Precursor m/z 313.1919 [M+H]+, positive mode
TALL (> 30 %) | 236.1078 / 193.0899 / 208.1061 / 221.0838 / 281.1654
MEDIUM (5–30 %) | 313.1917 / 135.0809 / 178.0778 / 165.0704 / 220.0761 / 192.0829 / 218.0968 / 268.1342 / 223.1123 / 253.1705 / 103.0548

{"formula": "C19H24N2O2", "fragments": "281.1654 C18H21N2O+, 236.1078 C16H14NO+, 221.0838 C15H11NO+, 220.0761 C15H10NO+, 218.0968 C16H12N+, 193.0899 C14H11N+, 192.0829 C14H10N+, 135.0809 C9H11O+", "groups": "amide, methoxy, tertiary amine, benzene ring", "smiles": "COC(C)(C(=O)Nc1cccc(CN(C)C)c1)c1ccccc1", "instrument": "Bruker timsTOF Pro 2", "collision_energy": "20/40/60 eV combined", "ccs": "186.0"}
